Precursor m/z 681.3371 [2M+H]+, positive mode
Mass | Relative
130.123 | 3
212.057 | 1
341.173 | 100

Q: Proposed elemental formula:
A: C17H20N6O2
Q: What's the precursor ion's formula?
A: C34H41N12O4+
Q: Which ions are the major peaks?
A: 341.173 C17H21N6O2+
Q: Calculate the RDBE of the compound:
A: 11
Q: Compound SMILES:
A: N#Cc1cccnc1-n1cc(NC(=O)N(CCCO)C2CCC2)cn1
Q: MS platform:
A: Bruker timsTOF Pro 2
Q: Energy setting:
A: 20 eV
Q: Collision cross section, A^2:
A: 245.6
